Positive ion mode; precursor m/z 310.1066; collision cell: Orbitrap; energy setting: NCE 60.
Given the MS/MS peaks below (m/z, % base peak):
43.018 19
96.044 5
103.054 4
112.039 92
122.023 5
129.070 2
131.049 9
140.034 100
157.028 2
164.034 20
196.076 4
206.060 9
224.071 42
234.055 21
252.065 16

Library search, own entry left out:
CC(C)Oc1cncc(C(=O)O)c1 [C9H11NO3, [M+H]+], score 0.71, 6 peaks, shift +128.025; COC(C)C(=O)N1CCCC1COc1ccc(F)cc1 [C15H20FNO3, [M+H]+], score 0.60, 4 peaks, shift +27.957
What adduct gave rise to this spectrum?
[M+H]+
Possible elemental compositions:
C8H13F2N7O4 (-1.2 ppm), C18H15NO4 (-2.5 ppm), C9H14F3N7S (+3.2 ppm); 24 CHNOPSFCl formulas within 5 ppm
What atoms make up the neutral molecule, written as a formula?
C18H15NO4
Which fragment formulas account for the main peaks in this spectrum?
252.065 C15H10NO3+, 234.055 C15H8NO2+, 224.071 C14H10NO2+, 164.034 C8H6NO3+, 43.018 C2H3O+
SMILES:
CC(=O)CC(c1ccccc1)c1c(O)c2ncccc2oc1=O
